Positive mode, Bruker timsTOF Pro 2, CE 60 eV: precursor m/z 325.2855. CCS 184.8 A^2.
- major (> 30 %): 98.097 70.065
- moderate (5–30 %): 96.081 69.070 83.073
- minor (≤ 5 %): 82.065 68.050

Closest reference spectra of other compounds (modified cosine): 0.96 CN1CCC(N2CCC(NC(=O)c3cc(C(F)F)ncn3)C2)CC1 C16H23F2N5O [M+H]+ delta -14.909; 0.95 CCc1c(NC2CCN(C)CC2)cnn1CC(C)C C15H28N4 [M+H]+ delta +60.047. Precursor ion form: [M+H]+. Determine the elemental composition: C19H36N2O2. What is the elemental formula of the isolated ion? C19H37N2O2+. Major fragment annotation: 98.097 C6H12N+, 96.081 C6H10N+, 70.065 C4H8N+. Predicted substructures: amide; alcohol; tertiary amine; piperidine. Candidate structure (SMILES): CC(C(=O)N(CC(O)CC(C)(C)C)C1CCN(C)CC1)C1CC1.
